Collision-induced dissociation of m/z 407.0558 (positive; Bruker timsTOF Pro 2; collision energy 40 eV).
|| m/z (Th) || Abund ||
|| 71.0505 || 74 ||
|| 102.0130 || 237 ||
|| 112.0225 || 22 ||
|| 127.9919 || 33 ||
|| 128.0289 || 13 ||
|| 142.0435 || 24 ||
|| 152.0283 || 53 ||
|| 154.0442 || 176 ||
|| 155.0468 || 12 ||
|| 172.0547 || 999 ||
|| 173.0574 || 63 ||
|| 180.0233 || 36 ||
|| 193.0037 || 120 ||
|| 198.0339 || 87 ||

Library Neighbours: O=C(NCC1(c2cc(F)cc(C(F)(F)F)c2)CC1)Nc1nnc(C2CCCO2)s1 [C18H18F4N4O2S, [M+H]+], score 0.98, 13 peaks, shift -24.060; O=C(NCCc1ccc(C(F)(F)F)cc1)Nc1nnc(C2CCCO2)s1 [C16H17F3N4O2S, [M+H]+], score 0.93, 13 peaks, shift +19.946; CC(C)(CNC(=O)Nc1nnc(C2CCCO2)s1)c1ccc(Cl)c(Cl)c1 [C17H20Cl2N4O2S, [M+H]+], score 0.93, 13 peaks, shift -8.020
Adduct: [M+H]+
Formula: C15H14ClF3N4O2S
Smiles: C1CCC(c2nnc(NC(=O)NCc3ccc(Cl)c(C(F)(F)F)c3)s2)O1
Name: 1-{[4-chloro-3-(trifluoromethyl)phenyl]methyl}-3-[5-(oxolan-2-yl)-1,3,4-thiadiazol-2-yl]urea
